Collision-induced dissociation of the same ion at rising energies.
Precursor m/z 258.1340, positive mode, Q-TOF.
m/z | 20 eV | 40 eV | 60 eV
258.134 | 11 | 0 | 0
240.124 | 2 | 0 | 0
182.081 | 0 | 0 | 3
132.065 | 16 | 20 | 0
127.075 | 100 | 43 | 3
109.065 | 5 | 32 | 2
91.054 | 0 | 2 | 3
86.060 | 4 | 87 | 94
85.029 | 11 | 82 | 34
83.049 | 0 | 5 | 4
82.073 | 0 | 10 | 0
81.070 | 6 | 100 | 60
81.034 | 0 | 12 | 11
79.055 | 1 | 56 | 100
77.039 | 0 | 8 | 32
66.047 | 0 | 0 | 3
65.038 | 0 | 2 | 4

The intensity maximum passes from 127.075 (C7H11O2+) at low energy to 79.055 (C6H7+) at high energy.
ADDUCT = [M+H]+
FRAGMENTS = 132.065 C5H10NO3+, 127.075 C7H11O2+, 109.065 C7H9O+, 86.060 C4H8NO+, 85.029 C4H5O2+, 81.070 C6H9+, 81.034 C5H5O+, 79.055 C6H7+
FORMULA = C12H19NO5
SMILES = O=C(O)C1COCCN1C(=O)CCC1CCCO1
